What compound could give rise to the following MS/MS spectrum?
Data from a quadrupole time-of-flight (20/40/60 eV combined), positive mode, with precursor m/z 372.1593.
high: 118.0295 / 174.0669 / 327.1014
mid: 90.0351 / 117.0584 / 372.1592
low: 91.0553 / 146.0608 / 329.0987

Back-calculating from [M+H]+, 372.1593 - 1.0073 yields a neutral mass of 371.1520 Da.
Formula: C19H22ClN5O, +2.0 ppm, RDBE 11 (one of 76 candidates at 10 ppm).
Fragment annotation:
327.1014 C17H16ClN4O+, loss of dimethylamine or ethylamine (C2H7N)
174.0669 C9H8N3O+, loss of C10H15ClN2
117.0584 C8H7N+, loss of C11H16ClN4O
91.0553 C7H7+, loss of C12H16ClN5O; benzyl/tropylium
Solution: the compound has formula C19H22ClN5O and SMILES CCn1nnc2cc(C(=O)NCC(c3ccccc3Cl)N(C)C)ccc21.
